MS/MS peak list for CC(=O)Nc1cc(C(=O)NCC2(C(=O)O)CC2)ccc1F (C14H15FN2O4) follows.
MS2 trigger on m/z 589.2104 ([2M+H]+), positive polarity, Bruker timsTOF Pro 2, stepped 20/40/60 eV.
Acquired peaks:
295.1094,100.0(C14H16FN2O4+) 277.0986,76.6(C14H14FN2O3+) 99.0448,4.7(C5H7O2+) 198.0566,2.6 138.0342,2.5
